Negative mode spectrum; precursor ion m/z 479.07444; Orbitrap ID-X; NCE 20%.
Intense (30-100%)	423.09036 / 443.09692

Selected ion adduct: [M+Cl]-
Based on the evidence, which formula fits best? C23H19ClF2N2O3
Output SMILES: Clc1ccc(NC(=O)C2CN(C(=O)c3cccc(-c4ccco4)c3)CC(F)(F)C2)cc1
